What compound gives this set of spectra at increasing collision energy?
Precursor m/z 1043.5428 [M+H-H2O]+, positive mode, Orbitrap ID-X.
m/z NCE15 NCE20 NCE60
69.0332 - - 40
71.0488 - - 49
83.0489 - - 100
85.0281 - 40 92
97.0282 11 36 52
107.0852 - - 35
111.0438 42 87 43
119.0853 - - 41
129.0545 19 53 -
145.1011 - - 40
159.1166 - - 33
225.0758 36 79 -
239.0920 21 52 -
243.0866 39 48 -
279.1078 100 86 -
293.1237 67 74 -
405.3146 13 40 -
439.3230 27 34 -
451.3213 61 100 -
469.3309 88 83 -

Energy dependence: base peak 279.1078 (C11H19O8+) at low CE -> 83.0489 (C5H7O+) at high CE.
Q: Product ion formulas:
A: 469.3309 C30H45O4+; 451.3213 C30H43O3+; 439.3230 C29H43O3+; 293.1237 C12H21O8+; 279.1078 C11H19O8+; 243.0866 C11H15O6+; 129.0545 C6H9O3+; 111.0438 C6H7O2+
Q: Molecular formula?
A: C52H84O22
Q: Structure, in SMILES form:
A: CC1OC(OC2C(O)COC(OC3C(C)OC(OC4C(OC(=O)C56CCC(C)(C)CC5C5=CCC7C8(C)CC(O)C(O)C(C)(CO)C8C(O)CC7(C)C5(C)CC6)OCC(O)C4O)C(O)C3O)C2O)C(O)C(O)C1O
